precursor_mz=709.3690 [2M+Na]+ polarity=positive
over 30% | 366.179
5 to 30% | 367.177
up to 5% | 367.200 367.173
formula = C19H25N3O3
fragments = 366.179 C19H25N3NaO3+
instrument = Bruker timsTOF Pro 2
collision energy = 40 eV
ccs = 286.8
